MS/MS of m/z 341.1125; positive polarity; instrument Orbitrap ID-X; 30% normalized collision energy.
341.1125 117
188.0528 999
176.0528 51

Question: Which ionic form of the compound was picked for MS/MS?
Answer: [M+H]+
Question: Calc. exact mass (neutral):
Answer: 340.1046
Question: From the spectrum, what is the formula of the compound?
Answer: C19H17FN2OS
Question: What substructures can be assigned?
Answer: amide, benzene ring, thiazole, aryl fluoride
Question: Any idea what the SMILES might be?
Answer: C(NC(=O)Cc1cccc(F)c1)c1ccc(-c2nc(C)cs2)cc1
Question: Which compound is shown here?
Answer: 2-(3-FLUOROPHENYL)-N-{[4-(4-METHYL-1,3-THIAZOL-2-YL)PHENYL]METHYL}ACETAMIDE
